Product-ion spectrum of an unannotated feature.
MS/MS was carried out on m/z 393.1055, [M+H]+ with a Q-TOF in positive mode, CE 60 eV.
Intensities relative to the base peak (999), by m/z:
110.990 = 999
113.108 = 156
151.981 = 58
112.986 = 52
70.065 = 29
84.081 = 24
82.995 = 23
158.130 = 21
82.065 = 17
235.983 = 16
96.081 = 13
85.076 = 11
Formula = C17H20N4O3S2
Name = N-{3-[4-(carbamoylmethyl)-1,4-diazepane-1-carbonyl]thiophen-2-yl}thiophene-2-carboxamide
Smiles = c1ccsc1C(=O)Nc1sccc1C(=O)N1CCCN(CC(N)=O)CC1
